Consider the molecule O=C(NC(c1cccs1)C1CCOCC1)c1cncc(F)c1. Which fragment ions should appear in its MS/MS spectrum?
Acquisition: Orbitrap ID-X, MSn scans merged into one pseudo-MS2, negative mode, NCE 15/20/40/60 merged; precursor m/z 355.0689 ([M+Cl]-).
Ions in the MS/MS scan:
intermediate, 5–30 %: 41.9983 [CNO-],82.9960 [C4H3S-],110.0611 [C6H8NO-],158.0610,234.0266 [C11H7FN2OS-],355.0693
dominant, > 30 %: 96.0254 [C5H3FN-],319.0921 [C16H16FN2O2S-]
